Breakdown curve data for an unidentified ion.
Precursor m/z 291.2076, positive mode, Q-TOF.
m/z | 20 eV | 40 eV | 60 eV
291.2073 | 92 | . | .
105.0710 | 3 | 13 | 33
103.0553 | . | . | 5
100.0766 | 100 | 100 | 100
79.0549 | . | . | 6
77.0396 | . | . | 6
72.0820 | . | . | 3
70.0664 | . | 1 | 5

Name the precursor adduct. [M+H]+. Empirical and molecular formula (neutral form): C17H26N2O2. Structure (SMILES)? C(=O)(CN1CCOCC1)NC(CC)Cc1ccc(C)cc1.
